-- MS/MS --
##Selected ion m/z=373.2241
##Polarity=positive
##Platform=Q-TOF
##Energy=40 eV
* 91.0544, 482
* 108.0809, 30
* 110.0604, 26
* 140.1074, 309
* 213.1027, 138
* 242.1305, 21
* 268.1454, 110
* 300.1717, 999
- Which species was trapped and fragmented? [M+H]+
- Give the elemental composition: C20H28N4O3
- Resolved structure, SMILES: COC1(c2nc(Cc3ccccc3)no2)CCN(C(C)C(=O)N(C)C)CC1
- Identity: 2-[4-(3-benzyl-1,2,4-oxadiazol-5-yl)-4-methoxypiperidin-1-yl]-N,N-dimethylpropanamide
